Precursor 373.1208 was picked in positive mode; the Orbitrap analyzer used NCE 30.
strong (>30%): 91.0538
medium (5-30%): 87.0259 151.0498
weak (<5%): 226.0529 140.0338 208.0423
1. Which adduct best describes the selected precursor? [M+H]+
2. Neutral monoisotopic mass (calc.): 372.1144
3. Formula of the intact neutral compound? C19H20N2O4S
4. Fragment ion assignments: 151.0498 C7H7N2O2+, 91.0538 C7H7+, 87.0259 C4H7S+
5. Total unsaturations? 11
6. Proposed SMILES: O=C(CNC(=O)c1cccnc1OC1CCSC1)OCc1ccccc1
